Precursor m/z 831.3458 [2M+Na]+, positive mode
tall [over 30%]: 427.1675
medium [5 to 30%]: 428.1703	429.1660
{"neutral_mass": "404.1779", "formula": "C21H26ClFN4O", "instrument": "Bruker timsTOF Pro 2", "collision_energy": "stepped 20/40/60 eV", "ccs": "278.2"}
